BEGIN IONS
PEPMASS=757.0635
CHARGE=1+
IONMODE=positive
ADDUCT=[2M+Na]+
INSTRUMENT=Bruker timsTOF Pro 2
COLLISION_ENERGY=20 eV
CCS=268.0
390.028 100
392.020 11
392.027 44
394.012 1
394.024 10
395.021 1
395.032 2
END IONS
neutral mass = 367.0378
formula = C17H15Cl2NO4
precursor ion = C34H30Cl4N2NaO8+
